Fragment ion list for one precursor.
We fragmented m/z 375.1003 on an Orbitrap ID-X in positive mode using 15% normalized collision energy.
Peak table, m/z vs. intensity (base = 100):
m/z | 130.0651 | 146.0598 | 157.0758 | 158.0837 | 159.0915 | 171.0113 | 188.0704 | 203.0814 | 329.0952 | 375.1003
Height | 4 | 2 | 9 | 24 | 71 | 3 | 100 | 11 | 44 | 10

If [M+H]+ is correct, the neutral compound is 375.1003 - 1.0073 = 374.0930 Da.
Taking C18H18N2O5S from the 75 candidates at 5 ppm (-1.7 ppm error, RDBE 11).
Explaining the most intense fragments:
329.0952 C17H17N2O3S+, loss of formic acid (or H2O + CO) (CH2O2)
203.0814 C11H11N2O2+, loss of C7H8O3S
188.0704 C11H10NO2+, loss of C7H9NO3S
159.0915 C10H11N2+, loss of C8H8O5S; tryptophan immonium
158.0837 C10H10N2+, loss of C8H9O5S
157.0758 C10H9N2+, loss of C8H10O5S
130.0651 C9H8N+, loss of C9H11NO5S; indolylmethyl (quinolinium)
Conclusion: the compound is COc1ccc(S(=O)(=O)NC(Cc2c[nH]c3ccccc23)C(=O)O)cc1, formula C18H18N2O5S.
